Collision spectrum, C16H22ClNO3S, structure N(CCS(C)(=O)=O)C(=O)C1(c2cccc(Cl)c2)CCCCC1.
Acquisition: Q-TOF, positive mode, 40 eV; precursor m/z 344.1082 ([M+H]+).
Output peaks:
strong (>30%): 125.0157
medium (5-30%): 81.0698 124.0430 151.0311 193.0784
CCS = 178.9
